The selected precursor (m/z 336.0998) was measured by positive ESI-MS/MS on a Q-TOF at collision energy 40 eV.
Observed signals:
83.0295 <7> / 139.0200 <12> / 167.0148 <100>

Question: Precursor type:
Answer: [M+H]+
Question: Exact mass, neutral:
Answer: 335.0917
Question: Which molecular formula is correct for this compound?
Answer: C15H14FN3O5
Question: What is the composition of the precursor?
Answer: C15H15FN3O5+
Question: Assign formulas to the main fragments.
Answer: 167.0148 C8H4FO3+, 139.0200 C7H4FO2+, 83.0295 C5H4F+
Question: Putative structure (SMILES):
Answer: O1CCN(C(=O)c2c(F)ccc3c2OCO3)CC1c1nnc(C)o1
